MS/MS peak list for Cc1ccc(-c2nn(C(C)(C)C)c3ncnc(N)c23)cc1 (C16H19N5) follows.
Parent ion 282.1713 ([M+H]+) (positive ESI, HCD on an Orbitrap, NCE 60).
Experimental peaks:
m/z 91.0541[0.03], 154.0648[0.15], 155.0601[0.07], 157.0758[0.09], 182.0713[0.14], 183.0790[0.04], 184.0869[0.09], 199.0976[0.18], 209.0821[0.38], 226.1086[1.00].
